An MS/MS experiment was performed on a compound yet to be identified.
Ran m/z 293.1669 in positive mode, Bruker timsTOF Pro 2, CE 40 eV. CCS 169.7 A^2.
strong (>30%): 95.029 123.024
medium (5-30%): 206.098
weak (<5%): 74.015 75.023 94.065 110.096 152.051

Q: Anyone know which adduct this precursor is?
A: [M+H]+
Q: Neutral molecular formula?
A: C16H21FN2O2
Q: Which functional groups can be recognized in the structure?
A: amide, benzene ring, piperidine, aryl fluoride
Q: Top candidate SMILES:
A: CCCNC(=O)C1CCN(C(=O)c2cccc(F)c2)CC1
